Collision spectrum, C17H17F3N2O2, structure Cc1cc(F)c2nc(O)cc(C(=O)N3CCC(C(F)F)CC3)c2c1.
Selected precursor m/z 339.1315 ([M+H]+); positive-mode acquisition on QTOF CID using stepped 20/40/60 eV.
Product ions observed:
strong (>30%): 178.067 [C10H9FNO+] 339.132 [C17H18F3N2O2+]
medium (5-30%): 134.078 [C6H10F2N+] 148.056 [C6H8F2NO+] 160.056 [C10H7FN+]
weak (<5%): 100.056 [C5H7FN+] 130.066 [C6H9FNO+] 133.046 [C6H7F2O+] 135.048 [C8H6FN+] 140.050 [C7H7FNO+] 150.072 [C9H9FN+] 162.073 [C7H10F2NO+] 176.051 [C10H7FNO+] 177.059 [C10H8FNO+] 204.046 [C11H7FNO2+] 206.061 [C11H9FNO2+]
